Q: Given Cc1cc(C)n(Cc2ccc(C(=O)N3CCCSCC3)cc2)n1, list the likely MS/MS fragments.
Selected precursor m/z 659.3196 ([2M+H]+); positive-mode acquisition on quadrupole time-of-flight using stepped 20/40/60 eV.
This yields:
mzs = np.array([213.104,234.090,234.094,236.086,330.165])
intensities = np.array([10,4,13,5,100])
label = ["C13H13N2O+","","C13H16NOS+","","C18H24N3OS+"]
